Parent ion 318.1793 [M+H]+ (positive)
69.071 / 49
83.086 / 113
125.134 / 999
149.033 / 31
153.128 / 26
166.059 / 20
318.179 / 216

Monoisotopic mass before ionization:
317.1715
Formulas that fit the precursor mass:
C10H20FN9O2 (-1.2 ppm), C15H22F3N3O (+1.7 ppm), C15H25F2N3S (-5.4 ppm); 23 CHNOPSFCl formulas within 10 ppm
Elemental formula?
C15H22F3N3O
What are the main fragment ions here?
149.033 C5H4F3N2+, 125.134 C9H17+, 83.086 C6H11+, 69.071 C5H9+
Structure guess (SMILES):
C1(C)CCC(C)(C(=O)NCc2nc(C(F)(F)F)c[nH]2)C1(C)C
Annotated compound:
(1R,3S)-1,2,2,3-tetramethyl-N-{[4-(trifluoromethyl)-1H-imidazol-2-yl]methyl}cyclopentane-1-carboxamide
Instrument:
Bruker timsTOF Pro 2
Energy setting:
20/40/60 eV combined
Collision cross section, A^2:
175.5
